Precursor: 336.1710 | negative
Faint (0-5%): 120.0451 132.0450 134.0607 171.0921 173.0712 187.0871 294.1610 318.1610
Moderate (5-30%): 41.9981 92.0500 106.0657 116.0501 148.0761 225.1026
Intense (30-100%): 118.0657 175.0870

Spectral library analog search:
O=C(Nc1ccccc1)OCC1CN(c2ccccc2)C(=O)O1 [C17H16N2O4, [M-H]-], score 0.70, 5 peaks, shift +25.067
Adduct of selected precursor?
[M-H]-
Anyone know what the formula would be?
C20H23N3O2
Annotated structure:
c1ccc(N2CCN(C(=O)c3ccc(C)c(NC(C)=O)c3)CC2)cc1
MS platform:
Orbitrap ID-X
Collision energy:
NCE 60%
